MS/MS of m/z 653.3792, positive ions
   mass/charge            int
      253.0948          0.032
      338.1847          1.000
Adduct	[2M+Na]+
Formula	C18H25N3O2
Fragments	338.1847 C18H25N3NaO2+; 253.0948 C13H14N2NaO2+
Groups	lactam; urea; benzene ring
Smiles	O=C(NCC1CCC1)NC(CN1CCCC1=O)c1ccccc1
Name	3-(cyclobutylmethyl)-1-[2-(2-oxopyrrolidin-1-yl)-1-phenylethyl]urea
Instrument	Bruker timsTOF Pro 2
Collision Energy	20/40/60 eV combined
Ccs	264.6
